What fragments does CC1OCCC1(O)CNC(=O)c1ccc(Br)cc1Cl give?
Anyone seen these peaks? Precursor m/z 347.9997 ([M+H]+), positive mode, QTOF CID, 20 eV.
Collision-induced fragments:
Masse 97.0654, Int. 100 (C6H9O+)
Masse 216.9056, Int. 34 (C7H3BrClO+)
Masse 233.9325, Int. 13 (C7H6BrClNO+)
Masse 259.9484, Int. 22 (C9H8BrClNO+)
Masse 348.0049, Int. 24
